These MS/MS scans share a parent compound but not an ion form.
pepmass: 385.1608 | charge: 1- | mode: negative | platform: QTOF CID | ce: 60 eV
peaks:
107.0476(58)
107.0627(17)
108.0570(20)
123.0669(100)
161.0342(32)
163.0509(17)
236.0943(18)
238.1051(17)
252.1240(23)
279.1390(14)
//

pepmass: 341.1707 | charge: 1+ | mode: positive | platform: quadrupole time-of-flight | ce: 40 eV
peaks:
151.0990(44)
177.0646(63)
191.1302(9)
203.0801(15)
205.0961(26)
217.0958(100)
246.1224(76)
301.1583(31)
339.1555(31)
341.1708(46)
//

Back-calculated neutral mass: 340.1626 from 385.1608 as [M+HCOO]-; 340.1634 from 341.1707 as [M+H]+.
{"formula": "C15H19F3N6", "fragments": "from the [M+HCOO]- precursor, 252.1240 C14H14N5-, 236.0943 C13H10N5-, 161.0342 C6H4F3N2-, 123.0669 C5H7N4-, 108.0570 C5H6N3-", "smiles": "Cn1cc(C(F)(F)F)nc1C1CCCN(Cc2nccc(N)n2)C1"}
